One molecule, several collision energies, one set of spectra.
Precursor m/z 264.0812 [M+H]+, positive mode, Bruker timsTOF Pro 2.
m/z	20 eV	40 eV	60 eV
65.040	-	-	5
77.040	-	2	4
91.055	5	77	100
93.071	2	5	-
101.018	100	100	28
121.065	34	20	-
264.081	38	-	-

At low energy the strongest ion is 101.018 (C3H5N2S+), but at high energy 91.055 (C7H7+) outgrows it.
- What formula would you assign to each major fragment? 121.065 C8H9O+, 101.018 C3H5N2S+, 91.055 C7H7+
- Suggest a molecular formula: C12H13N3O2S
- Can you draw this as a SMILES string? COc1ccccc1CNC(=O)c1snnc1C
- Title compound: N-[(2-methoxyphenyl)methyl]-4-methyl-1,2,3-thiadiazole-5-carboxamide
